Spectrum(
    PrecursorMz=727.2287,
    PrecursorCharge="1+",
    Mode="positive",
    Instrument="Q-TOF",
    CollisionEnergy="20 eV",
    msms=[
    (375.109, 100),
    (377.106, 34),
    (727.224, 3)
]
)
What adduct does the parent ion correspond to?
[2M+Na]+
Determine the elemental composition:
C17H21ClN2O4
